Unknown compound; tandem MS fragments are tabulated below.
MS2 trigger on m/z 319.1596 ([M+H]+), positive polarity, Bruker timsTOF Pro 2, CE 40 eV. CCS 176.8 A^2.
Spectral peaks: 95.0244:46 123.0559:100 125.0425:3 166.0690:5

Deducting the [M+H]+ adduct from the precursor gives 319.1596 - 1.0073 = 318.1523 Da.
Accurate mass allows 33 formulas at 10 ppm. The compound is C16H22N4OS (+2.8 ppm, 8 rings plus double bonds).
Explaining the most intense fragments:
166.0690 C9H12NS+, loss of C7H11N3O
123.0559 C6H7N2O+, loss of C10H16N2S
95.0244 C4H3N2O+, loss of C12H20N2S
Cleaved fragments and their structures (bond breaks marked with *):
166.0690 *CC1CCCc2sc(C)nc21
123.0559 *C(=O)c1cnn(CC)c1
95.0244 *C(=O)c1cnn(*)c1
Note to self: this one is CCn1cc(C(=O)N(C)CC2CCCc3sc(C)nc32)cn1, C16H22N4OS.
Note: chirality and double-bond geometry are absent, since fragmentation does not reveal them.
